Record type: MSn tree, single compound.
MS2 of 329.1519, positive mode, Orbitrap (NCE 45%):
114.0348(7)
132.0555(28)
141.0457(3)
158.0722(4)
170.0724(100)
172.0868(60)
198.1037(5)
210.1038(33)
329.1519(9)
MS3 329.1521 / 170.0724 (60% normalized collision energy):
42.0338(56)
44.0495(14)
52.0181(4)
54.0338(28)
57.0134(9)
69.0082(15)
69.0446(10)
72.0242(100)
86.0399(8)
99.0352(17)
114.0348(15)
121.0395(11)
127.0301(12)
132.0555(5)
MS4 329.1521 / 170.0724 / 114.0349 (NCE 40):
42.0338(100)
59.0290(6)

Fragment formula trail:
C16H18FN6O+, minus C9H9N3 gives C7H9FN3O+, minus C2H4N2 gives C5H5FNO+
{"adduct": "[M+H]+", "formula": "C16H17FN6O", "smiles": "O=c1[nH]c(N(C)CC2CN(c3ccc(C#N)cn3)C2)nc(C)c1F"}
